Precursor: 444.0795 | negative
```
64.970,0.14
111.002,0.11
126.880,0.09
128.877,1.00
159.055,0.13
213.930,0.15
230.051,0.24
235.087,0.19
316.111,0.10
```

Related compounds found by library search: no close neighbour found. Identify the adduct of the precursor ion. [M+Cl]-. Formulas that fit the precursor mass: C14H24F4NO4PS (+0.3 ppm), C21H19N3O4S (+1.2 ppm), C16H14F3N7O3 (-2.3 ppm), C19H16FN7OS (-4.9 ppm); 94 CHNOPSFCl formulas within 5 ppm. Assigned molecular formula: C21H19N3O4S. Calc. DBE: 14. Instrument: Orbitrap ID-X. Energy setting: 60% (normalized).
